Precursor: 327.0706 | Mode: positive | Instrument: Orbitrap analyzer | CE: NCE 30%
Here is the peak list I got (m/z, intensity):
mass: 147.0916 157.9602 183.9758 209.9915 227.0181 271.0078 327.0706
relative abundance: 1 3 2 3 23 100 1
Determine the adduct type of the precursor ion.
[M+H]+
What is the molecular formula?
C14H19BrN2O2
Top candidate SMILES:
C(C)(C)(C)OC(=O)N1CCCC1c1cncc(Br)c1
